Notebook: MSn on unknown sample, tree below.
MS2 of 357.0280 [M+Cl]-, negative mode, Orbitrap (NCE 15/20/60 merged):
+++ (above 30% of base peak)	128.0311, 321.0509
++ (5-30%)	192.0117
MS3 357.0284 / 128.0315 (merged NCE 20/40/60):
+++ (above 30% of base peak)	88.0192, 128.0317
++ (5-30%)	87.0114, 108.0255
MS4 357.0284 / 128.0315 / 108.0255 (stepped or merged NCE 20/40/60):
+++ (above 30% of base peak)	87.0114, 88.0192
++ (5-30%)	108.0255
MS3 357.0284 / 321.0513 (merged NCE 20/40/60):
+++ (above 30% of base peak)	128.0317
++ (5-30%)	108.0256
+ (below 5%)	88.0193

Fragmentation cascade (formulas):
C15H12ClF2N2O2S-, minus C9H8ClNO2S gives C6H4F2N-, minus FH gives C6H3FN-
C15H12ClF2N2O2S-, minus ClH gives C15H11F2N2O2S-
Question: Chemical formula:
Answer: C15H12F2N2O2S
Question: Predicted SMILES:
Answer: Fc1cc(F)cc(NC(=S)NCc2ccc3c(c2)OCO3)c1
Question: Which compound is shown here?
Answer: N-(1,3-benzodioxol-5-ylmethyl)-N'-(3,5-difluorophenyl)thiourea
